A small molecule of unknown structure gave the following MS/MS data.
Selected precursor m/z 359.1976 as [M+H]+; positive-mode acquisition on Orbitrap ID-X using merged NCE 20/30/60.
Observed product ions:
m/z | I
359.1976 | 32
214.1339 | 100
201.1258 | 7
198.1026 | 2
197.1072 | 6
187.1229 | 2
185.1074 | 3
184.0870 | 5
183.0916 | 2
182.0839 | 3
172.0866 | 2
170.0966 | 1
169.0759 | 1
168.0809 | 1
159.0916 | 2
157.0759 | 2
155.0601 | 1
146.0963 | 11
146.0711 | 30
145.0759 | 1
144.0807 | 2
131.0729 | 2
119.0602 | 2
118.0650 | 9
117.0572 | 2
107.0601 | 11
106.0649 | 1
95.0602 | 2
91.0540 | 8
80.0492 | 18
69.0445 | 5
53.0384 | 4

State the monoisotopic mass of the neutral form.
358.1906
Annotation, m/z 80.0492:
C5H6N+
Which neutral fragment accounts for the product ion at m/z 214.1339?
C8H7N3
Neutral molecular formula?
C21H22N6
Key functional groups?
aniline nitrogen; benzene ring; pyrazole
Candidate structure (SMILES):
CCc1c(NCc2ncnn2-c2ccccc2)cnn1-c1ccccc1C
